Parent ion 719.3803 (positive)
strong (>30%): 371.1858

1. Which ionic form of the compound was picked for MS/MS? [2M+Na]+
2. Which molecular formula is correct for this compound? C21H24N4O
3. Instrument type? Bruker timsTOF Pro 2
4. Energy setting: stepped 20/40/60 eV
5. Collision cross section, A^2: 276.6
